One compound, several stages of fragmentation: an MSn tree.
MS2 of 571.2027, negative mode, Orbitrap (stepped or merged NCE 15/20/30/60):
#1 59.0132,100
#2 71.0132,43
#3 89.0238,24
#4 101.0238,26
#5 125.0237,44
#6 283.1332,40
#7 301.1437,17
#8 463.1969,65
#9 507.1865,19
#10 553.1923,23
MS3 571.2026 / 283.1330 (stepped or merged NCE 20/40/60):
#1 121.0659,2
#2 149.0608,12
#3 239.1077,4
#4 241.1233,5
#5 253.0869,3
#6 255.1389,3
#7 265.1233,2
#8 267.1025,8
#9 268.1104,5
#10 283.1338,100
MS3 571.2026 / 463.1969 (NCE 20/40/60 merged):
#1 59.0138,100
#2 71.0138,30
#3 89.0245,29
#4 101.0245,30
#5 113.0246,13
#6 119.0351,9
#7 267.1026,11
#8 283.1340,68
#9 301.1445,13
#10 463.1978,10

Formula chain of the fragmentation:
C26H35O14-, minus C8H16O11 gives C18H19O3-
C26H35O14-, minus C2H4O5 gives C24H31O9-
The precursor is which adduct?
[M-H]-
Neutral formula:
C26H36O14
Biosynthetic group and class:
Terpenoids / Triterpenoids
Molecular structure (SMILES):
C=C1C(O)C2(O)OCC34C(CC5C(C)=CC(OC6OC(CO)C(O)C(O)C6O)C(O)C5(C)C23)OC(=O)C(O)C14O
So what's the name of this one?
Eurycomanol 2-O-
